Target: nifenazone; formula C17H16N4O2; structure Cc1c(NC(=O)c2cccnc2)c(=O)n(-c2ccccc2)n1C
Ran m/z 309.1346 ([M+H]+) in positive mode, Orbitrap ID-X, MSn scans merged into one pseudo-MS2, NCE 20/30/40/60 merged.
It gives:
78.0336;1.00
106.0286;0.90
51.0229;0.79
291.1245;0.59
157.0759;0.16
92.0494;0.15
131.0602;0.13
309.1360;0.13
